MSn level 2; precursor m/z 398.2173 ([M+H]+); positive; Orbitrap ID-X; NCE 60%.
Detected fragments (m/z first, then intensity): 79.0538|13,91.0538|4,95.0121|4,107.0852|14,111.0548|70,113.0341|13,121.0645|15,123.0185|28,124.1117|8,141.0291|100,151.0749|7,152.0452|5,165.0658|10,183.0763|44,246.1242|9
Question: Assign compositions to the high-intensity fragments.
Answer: 165.0658 C8H9N2O2+, 151.0749 C9H11O2+, 124.1117 C8H14N+, 123.0185 C5H3N2O2+, 121.0645 C8H9O+, 111.0548 C5H7N2O+, 107.0852 C8H11+, 79.0538 C6H7+
Question: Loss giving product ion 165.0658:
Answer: C13H19N3O
Question: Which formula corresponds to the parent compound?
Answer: C21H27N5O3
Question: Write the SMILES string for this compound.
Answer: Cc1cnc(OCC23CCCC2CN(C(=O)c2ccc(=O)n(C(C)C)n2)C3)nc1
